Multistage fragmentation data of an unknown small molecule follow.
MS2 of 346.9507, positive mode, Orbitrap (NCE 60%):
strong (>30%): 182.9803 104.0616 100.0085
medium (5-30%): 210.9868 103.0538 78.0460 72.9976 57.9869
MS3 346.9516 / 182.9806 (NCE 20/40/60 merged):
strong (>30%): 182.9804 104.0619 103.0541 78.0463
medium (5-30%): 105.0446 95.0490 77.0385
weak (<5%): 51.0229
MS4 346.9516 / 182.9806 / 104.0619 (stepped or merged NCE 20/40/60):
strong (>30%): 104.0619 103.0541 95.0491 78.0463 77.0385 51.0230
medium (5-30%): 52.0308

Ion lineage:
C11H12BrN2O2S2+, minus C3H4N2O2S2 gives C8H8Br+, minus Br gives C8H8+
Which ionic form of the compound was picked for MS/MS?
[M+H]+
Formula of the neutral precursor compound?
C11H11BrN2O2S2
Compound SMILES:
Cc1cc(S(=O)(=O)Nc2nccs2)c(C)cc1Br
